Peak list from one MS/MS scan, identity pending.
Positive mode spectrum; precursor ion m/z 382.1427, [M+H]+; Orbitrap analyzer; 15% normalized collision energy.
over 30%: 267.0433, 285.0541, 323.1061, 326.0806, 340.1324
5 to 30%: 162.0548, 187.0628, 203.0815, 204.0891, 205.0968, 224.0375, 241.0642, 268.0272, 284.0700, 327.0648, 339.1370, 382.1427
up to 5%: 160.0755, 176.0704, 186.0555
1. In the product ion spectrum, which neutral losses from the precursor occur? C2H2O (ketene) to 340.1324; C4H8 (butene) to 326.0806
2. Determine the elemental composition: C17H23N3O5S
3. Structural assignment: COc1ccc(-c2c(C)noc2NC(C)=O)cc1S(=O)(=O)NC(C)(C)C
4. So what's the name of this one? N-{4-[3-(TERT-BUTYLSULFAMOYL)-4-METHOXYPHENYL]-3-METHYL-1,2-OXAZOL-5-YL}ACETAMIDE
